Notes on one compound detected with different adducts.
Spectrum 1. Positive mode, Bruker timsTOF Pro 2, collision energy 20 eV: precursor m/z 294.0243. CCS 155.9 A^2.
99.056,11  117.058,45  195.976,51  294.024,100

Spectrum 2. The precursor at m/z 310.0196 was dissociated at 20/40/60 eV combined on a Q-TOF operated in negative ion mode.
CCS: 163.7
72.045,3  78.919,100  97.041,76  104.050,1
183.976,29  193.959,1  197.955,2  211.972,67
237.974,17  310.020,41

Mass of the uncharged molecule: 311.0276 from 294.0243 as [M+H-H2O]+, 311.0269 from 310.0196 as [M-H]-.
Q: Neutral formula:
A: C12H14BrN3O2
Q: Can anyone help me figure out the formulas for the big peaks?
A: from the [M-H]- precursor, 211.972 C8H7BrNO-, 183.976 C7H7BrN-, 97.041 C4H5N2O-, 78.919 Br-
Q: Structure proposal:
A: CCc1nnc(CNc2cc(Br)ccc2CO)o1
